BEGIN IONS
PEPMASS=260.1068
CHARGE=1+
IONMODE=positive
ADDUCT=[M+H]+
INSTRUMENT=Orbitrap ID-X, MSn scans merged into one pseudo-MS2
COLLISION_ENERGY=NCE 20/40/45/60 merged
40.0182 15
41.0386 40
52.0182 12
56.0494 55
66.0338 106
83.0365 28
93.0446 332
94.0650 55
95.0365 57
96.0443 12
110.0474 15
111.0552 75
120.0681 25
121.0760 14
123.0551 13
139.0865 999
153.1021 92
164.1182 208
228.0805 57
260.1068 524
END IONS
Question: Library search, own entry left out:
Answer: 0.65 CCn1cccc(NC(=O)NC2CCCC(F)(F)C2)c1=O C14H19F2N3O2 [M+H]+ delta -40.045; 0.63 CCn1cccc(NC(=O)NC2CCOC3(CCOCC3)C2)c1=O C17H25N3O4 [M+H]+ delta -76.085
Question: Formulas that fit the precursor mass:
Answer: C10H14F5NO (-0.1 ppm), C8H11F2N7O (+0.8 ppm), C10H17N3O3S (+1.8 ppm), C8H19F2N3S2 (+2.6 ppm); 10 CHNOPSFCl formulas within 5 ppm
Question: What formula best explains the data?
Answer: C10H17N3O3S
Question: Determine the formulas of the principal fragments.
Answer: 153.1021 C8H13N2O+; 139.0865 C7H11N2O+; 93.0446 C5H5N2+
Question: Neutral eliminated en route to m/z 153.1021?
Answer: C2H5NO2S
Question: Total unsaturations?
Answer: 4
Question: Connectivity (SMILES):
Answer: CCNS(=O)(=O)c1cc(NCCOC)ccn1
Question: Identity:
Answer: N-ethyl-4-[(2-methoxyethyl)amino]pyridine-2-sulfonamide
